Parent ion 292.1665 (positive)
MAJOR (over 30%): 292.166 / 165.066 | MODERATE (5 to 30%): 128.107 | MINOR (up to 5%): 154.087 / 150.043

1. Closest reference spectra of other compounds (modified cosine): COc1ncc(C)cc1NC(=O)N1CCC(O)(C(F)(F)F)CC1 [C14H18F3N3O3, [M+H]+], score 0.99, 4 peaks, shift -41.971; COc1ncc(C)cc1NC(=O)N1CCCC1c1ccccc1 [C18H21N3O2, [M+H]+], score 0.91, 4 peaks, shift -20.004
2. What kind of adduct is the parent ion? [M+H]+
3. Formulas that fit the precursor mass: C14H26ClNO3 (-3.1 ppm), C15H21N3O3 (+3.2 ppm), C13H23F2N3S (+3.9 ppm), C10H19F2N7O (-9.2 ppm); 15 CHNOPSFCl formulas within 10 ppm
4. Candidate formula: C15H21N3O3
5. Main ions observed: 165.066 C8H9N2O2+, 154.087 C8H12NO2+, 128.107 C7H14NO+
6. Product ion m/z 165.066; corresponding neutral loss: C7H13NO
7. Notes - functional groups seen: methoxy, urea, pyridine, pyrrolidine
8. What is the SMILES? Cc1cnc(OC)c(NC(=O)N2CCC3(CCOC3)C2)c1
9. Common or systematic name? N-(2-methoxy-5-methylpyridin-3-yl)-2-oxa-7-azaspiro[4.4]nonane-7-carboxamide
10. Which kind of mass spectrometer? Bruker timsTOF Pro 2
11. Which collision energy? 20 eV
12. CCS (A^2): 176.4
